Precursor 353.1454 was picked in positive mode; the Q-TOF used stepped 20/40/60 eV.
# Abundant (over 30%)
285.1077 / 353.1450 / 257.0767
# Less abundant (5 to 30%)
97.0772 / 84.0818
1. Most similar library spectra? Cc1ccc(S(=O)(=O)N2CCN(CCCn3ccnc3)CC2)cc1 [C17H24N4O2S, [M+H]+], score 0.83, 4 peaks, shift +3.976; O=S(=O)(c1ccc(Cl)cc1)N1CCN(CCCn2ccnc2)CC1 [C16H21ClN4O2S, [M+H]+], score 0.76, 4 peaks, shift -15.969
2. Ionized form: [M+H]+
3. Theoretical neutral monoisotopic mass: 352.1369
4. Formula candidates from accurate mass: C15H20N4O6 (-0.5 ppm), C11H24F3N2O5P (+1.8 ppm), C16H21FN4O2S (+3.4 ppm), C14H25ClN2O6 (-5.7 ppm); 74 CHNOPSFCl formulas within 10 ppm
5. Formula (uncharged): C16H21FN4O2S
6. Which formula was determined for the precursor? C16H22FN4O2S+
7. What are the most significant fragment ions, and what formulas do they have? 285.1077 C13H18FN2O2S+; 257.0767 C11H14FN2O2S+; 97.0772 C5H9N2+
8. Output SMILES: O=S(=O)(c1ccc(F)cc1)N1CCN(CCCn2ccnc2)CC1
9. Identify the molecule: 1-(4-fluorobenzenesulfonyl)-4-[3-(1H-imidazol-1-yl)propyl]piperazine
